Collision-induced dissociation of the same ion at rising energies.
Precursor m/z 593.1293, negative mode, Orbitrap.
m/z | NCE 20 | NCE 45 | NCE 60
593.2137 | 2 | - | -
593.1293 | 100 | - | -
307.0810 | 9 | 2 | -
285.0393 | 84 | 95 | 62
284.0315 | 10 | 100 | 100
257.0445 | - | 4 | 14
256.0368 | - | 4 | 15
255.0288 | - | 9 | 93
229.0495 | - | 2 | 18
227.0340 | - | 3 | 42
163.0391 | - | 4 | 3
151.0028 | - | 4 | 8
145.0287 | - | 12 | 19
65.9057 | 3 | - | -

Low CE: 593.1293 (C30H25O13-) most intense. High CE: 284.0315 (C15H8O6-) most intense.
adduct: [M-H]-
fragments: 285.0393 C15H9O6-; 284.0315 C15H8O6-; 257.0445 C14H9O5-; 256.0368 C14H8O5-; 255.0288 C14H7O5-; 229.0495 C13H9O4-; 227.0340 C13H7O4-; 145.0287 C9H5O2-
formula: C30H26O13
class: Flavonoid glycosides
smiles: c1cc(-c2oc3cc(O)cc(O)c3c(=O)c2OC2OC(COC(=O)C=Cc3ccc(O)cc3)C(O)C(O)C2O)ccc1O
name: Tiliroside
